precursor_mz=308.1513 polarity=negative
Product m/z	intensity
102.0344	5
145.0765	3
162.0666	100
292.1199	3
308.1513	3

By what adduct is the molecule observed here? [M-H]-
Monoisotopic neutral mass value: 309.1590
Write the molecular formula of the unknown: C17H19N5O
Top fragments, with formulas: 292.1199 C16H14N5O-, 162.0666 C8H8N3O-, 145.0765 C9H9N2-, 102.0344 C7H4N-
Structure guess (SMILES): C(#N)c1cc(C(=O)Nc2n[nH]c(C3CC3)c2C)cc(N(C)C)c1
Instrument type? Orbitrap ID-X
Which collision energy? NCE 45
